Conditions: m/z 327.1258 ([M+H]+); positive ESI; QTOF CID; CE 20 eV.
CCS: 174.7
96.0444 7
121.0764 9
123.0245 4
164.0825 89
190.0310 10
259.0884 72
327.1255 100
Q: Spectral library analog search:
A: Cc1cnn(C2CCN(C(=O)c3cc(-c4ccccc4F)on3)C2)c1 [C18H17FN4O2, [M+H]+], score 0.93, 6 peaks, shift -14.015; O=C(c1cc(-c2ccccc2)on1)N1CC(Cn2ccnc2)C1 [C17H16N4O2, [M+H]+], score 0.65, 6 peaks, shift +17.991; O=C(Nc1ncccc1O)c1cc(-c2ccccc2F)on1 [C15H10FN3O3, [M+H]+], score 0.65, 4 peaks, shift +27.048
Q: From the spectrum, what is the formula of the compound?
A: C17H15FN4O2
Q: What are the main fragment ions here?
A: 259.0884 C14H12FN2O2+, 190.0310 C10H5FNO2+, 121.0764 C7H9N2+
Q: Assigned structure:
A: O=C(c1cc(-c2ccccc2F)on1)N1CCC(n2cccn2)C1
